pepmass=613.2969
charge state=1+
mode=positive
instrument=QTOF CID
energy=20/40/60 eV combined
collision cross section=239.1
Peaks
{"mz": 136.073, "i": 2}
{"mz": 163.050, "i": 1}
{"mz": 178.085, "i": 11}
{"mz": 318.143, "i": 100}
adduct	[2M+Na]+
formula	C14H21N3O4
smiles	CCn1cc(C(=O)N(CCC(=O)O)CC2CCCO2)cn1
